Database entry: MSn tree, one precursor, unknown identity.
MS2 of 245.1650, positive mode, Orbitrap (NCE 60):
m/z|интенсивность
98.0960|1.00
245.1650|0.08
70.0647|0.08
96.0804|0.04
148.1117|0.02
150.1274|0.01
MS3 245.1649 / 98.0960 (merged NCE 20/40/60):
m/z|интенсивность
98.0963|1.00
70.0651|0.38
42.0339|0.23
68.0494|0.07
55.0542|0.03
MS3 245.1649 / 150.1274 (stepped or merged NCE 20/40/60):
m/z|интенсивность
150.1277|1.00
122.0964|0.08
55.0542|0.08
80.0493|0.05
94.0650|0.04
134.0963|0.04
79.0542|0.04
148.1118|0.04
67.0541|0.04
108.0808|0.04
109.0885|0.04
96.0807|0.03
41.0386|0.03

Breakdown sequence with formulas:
C15H21N2O+, minus C9H9NO gives C6H12N+
C15H21N2O+, minus C5H5NO gives C10H16N+
How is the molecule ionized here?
[M+H]+
What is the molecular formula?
C15H20N2O
Assigned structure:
c1ccc(=O)n2c1C1CC(C2)C2CCCCN2C1
Taxonomic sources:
Lupinus pusillus, Lupinus latifolius, Lupinus albus, Sophora flavescens and others
